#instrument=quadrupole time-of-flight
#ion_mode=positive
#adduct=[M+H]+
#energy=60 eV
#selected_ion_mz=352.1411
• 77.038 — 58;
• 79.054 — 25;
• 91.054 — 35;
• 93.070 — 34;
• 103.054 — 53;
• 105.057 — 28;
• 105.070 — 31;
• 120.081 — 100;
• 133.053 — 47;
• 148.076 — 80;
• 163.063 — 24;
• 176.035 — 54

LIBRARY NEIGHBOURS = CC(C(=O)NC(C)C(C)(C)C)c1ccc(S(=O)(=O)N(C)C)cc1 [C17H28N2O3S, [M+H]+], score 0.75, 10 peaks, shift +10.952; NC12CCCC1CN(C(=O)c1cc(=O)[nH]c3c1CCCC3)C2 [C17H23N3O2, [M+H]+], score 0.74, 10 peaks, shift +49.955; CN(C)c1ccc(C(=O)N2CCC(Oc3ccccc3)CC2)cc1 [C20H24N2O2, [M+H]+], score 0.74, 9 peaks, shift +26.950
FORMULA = C18H17N5O3
PRECURSOR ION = C18H18N5O3+
RDBE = 13
SMILES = Cc1cc2c(cc1NC(=O)C(C)n1nnc(-c3ccccc3)n1)OCO2
